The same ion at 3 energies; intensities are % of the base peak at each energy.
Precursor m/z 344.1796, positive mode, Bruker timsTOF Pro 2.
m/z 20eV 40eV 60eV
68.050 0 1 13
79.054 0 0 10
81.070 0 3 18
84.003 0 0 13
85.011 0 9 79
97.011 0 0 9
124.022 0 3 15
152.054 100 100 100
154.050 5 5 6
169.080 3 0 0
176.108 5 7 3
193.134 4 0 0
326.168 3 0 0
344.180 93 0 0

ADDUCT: [M+H]+
FRAGMENTS: 152.054 C8H10NS+, 124.022 C6H6NS+, 81.070 C6H9+, 79.054 C6H7+, 68.050 C4H6N+
FORMULA: C19H25N3OS
SMILES: C1CC1c1nc(C(C)NC(=O)C2CCC(n3cccc3)CC2)cs1
